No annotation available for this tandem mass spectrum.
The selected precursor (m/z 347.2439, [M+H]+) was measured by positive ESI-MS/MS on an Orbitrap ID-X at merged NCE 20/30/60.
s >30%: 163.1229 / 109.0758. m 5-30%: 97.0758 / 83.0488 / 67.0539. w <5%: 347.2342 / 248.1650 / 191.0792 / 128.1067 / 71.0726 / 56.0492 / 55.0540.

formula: C19H30N4O2
smiles: Cn1cc(CN2CCN(C(=O)C3CCCO3)CC2)c(C2CCCC2)n1
